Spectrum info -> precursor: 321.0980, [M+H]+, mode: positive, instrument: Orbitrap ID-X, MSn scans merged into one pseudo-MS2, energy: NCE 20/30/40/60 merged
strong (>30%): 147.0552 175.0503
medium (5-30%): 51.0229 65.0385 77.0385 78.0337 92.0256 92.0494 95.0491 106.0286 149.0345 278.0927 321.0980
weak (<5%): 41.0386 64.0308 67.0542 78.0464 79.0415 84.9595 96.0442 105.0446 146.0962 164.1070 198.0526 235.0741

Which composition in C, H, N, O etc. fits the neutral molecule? C17H12N4O3. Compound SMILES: COc1ccc(-c2noc(-c3cc(-c4cccnc4)on3)n2)cc1.
